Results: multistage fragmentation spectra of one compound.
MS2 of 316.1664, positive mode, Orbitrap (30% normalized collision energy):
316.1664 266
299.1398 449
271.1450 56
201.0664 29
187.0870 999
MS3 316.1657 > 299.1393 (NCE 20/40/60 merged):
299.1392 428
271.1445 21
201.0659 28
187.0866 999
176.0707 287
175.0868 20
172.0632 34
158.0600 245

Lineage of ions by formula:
C17H22N3O3+ -(H3N)-> C17H19N2O3+
1. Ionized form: [M+H]+
2. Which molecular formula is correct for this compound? C17H21N3O3
3. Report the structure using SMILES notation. COc1ccc2ccc(NCC3(C(N)=O)CCOCC3)nc2c1
